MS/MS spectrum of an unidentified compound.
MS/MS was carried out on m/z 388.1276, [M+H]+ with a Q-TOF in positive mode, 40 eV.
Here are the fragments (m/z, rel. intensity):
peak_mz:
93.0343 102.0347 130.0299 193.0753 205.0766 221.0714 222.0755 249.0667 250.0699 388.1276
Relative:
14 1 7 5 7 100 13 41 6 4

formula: C20H16F3N3O2
smiles: O=C(c1nn(-c2ccccc2)c(=O)c2ccccc12)N(CC(F)(F)F)C1CC1
